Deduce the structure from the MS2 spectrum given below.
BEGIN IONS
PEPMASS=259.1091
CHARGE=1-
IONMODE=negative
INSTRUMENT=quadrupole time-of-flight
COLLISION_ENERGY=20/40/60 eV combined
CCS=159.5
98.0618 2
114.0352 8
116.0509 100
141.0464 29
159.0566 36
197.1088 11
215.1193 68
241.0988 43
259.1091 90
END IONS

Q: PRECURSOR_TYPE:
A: [M-H]-
Q: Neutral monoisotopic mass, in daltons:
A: 260.1161
Q: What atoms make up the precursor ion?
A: C14H15N2O3-
Q: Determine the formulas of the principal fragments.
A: 241.0988 C14H13N2O2-; 215.1193 C13H15N2O-; 159.0566 C9H7N2O-; 141.0464 C9H5N2-; 116.0509 C8H6N-
Q: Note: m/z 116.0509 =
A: C8H6N-
Q: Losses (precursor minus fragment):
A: H2O (water) to 241.0988, CO2 (carbon dioxide) to 215.1193
Q: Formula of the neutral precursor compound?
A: C14H16N2O3
Q: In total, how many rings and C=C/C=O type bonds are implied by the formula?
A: 8
Q: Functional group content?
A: carboxylic acid; amide; benzene ring; indole
Q: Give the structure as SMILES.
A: CC(CCC(=O)O)NC(=O)c1cccc2cc[nH]c12
